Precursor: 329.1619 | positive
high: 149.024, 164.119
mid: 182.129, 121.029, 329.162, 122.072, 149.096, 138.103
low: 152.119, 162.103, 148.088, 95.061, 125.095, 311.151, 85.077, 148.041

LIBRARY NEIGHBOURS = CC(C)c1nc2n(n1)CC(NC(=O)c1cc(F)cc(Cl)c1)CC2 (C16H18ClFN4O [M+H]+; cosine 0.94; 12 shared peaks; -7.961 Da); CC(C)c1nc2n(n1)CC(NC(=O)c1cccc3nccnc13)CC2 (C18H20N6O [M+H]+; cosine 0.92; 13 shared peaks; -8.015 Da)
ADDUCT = [M+H]+
CANDIDATE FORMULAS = C17H20N4O3 (+3.3 ppm), C15H17FN8 (-4.3 ppm), C13H24F3N2O2P (+5.7 ppm), C11H25ClN4O5 (+10.0 ppm); 43 CHNOPSFCl formulas within 10 ppm
FORMULA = C17H20N4O3
PRECURSOR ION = C17H21N4O3+
RDBE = 10
NAME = 3-{[2-(propan-2-yl)-5H,6H,7H,8H-[1,2,4]triazolo[1,5-a]pyridin-6-yl]carbamoyl}benzoic acid
SMILES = CC(C)c1nc2n(n1)CC(NC(=O)c1cccc(C(=O)O)c1)CC2
INSTRUMENT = Bruker timsTOF Pro 2
COLLISION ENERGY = 40 eV
CCS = 186.0
